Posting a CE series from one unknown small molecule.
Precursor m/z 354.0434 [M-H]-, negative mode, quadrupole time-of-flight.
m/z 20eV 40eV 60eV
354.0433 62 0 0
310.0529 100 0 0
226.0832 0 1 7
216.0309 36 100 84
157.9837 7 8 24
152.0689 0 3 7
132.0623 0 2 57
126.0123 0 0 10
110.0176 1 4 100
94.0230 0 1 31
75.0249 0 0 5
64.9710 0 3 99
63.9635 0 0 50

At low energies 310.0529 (C12H12F4NO2S-) dominates the spectrum; 110.0176 (C6H3FO-) does so at high energies.
- Fragment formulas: 310.0529 C12H12F4NO2S-; 216.0309 C6H9F3NO2S-; 132.0623 C6H8F2N-; 110.0176 C6H3FO-; 64.9710 HO2S-; 63.9635 O2S-
- Write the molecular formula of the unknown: C13H13F4NO4S
- Can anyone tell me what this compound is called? 4-fluoro-3-{[3-(trifluoromethyl)piperidin-1-yl]sulfonyl}benzoic acid
- Tentative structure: O=C(O)c1ccc(F)c(S(=O)(=O)N2CCCC(C(F)(F)F)C2)c1
